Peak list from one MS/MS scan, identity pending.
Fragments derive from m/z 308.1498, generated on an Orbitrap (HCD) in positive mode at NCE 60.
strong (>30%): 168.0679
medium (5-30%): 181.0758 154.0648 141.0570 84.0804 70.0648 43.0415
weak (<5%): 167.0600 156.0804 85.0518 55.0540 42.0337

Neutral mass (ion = [M+H]+): 308.1498 - 1.0073 = 307.1425 Da.
Filtering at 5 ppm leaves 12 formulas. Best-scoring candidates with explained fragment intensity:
C12H17F4N5 +1.7 ppm, 84%
C16H21NO5 +1.8 ppm, 24%
C17H17N5O -2.6 ppm, 100%
C9H19ClFN9 -3.5 ppm, 27%
In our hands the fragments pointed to C17H17N5O: -2.6 ppm, RDBE 12.
Which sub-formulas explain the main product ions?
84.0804 C5H10N+, loss of C12H8N4O
70.0648 C4H8N+, loss of C13H10N4O; pyrrolinium (proline/pyrrolidine immonium)
43.0415 C2H5N+, loss of C15H13N4O
42.0337 C2H4N+, loss of C15H14N4O
The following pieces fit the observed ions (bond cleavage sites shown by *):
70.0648 *N1CCCC1
Conclusion: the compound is n1nc(-c2cnc3ccccc3c2)cn1CC(=O)N1CCCC1, formula C17H17N5O.
